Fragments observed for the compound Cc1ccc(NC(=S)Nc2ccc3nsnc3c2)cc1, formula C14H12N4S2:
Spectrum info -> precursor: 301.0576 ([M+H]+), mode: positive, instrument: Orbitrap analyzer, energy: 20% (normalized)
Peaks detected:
108.081: 21 <C7H10N+>
150.037: 14 <C8H8NS+>
152.028: 100 <C6H6N3S+>
193.984: 2 <C7H4N3S2+>
301.058: 38 <C14H13N4S2+>
